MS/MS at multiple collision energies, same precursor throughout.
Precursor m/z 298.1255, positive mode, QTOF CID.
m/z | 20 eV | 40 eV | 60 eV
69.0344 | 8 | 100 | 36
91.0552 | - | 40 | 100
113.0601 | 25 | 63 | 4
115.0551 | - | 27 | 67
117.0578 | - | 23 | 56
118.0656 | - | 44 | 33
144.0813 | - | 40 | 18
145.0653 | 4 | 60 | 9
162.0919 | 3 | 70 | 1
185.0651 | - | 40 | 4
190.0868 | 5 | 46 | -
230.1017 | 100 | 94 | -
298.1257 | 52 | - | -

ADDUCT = [M+H]+
FRAGMENTS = 230.1017 C11H14F2NO2+; 190.0868 C11H12NO2+; 185.0651 C9H9F2NO+; 162.0919 C10H12NO+; 145.0653 C10H9O+; 144.0813 C10H10N+; 118.0656 C8H8N+; 117.0578 C8H7N+
FORMULA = C15H17F2NO3
SMILES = c1cc(OC(F)F)cc(C2CN(C(=O)C3CC3)CCO2)c1
